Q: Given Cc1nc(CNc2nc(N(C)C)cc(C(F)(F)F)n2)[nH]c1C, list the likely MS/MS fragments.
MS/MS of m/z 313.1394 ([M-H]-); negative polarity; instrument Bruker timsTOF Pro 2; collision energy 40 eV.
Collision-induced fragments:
strong (>30%): 205.071
medium (5-30%): 135.067 160.012
weak (<5%): 92.027 162.030
CCS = 180.7
